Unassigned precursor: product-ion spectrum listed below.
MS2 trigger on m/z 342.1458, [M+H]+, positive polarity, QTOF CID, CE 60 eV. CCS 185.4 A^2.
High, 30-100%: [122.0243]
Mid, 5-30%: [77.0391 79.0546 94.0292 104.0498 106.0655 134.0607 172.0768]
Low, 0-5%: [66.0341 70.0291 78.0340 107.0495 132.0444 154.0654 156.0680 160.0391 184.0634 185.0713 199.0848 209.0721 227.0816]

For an [M+H]+ ion, the uncharged species has mass 342.1458 - 1.0073 = 341.1385 Da.
Within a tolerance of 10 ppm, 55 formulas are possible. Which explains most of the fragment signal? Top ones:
C15H20FN3O5 -0.5 ppm, 95%
C11H19N9O2S +0.8 ppm, 97%
C18H19N3O4 +2.8 ppm, 98%
C13H20ClN7O2 +5.3 ppm, 95%
C12H20N7O3P +5.9 ppm, 98%
Rather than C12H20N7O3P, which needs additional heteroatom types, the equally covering C18H19N3O4 is selected (+2.8 ppm, RDBE 11).
Fragment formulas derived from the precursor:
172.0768 C11H10NO+, loss of C7H10N2O3
134.0607 C8H8NO+, loss of C10H12N2O3
122.0243 C6H4NO2+, loss of C12H16N2O2
106.0655 C7H8N+, loss of C11H12N2O4
104.0498 C7H6N+, loss of C11H14N2O4
94.0292 C5H4NO+, loss of C13H16N2O3
77.0391 C6H5+, loss of C12H15N3O4; phenyl
Correct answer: Cc1c(NC(=O)c2ccc(O)nc2)cccc1C(=O)N1CCOCC1 with formula C18H19N3O4
